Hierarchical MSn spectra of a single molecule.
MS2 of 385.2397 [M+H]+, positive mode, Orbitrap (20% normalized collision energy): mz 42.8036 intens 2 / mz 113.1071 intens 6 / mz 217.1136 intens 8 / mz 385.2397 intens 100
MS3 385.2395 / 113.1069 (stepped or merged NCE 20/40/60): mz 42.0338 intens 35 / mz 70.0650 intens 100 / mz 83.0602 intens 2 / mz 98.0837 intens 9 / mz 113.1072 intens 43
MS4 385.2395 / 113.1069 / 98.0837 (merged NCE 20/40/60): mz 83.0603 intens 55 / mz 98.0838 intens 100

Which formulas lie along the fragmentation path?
C22H30FN4O+, minus C16H17FN2O gives C6H13N2+, minus CH3 gives C5H10N2+
Predicted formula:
C22H29FN4O
Putative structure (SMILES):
CN1CCN(CC#CCOC2CCN(Cc3ccc(C#N)cc3F)CC2)CC1
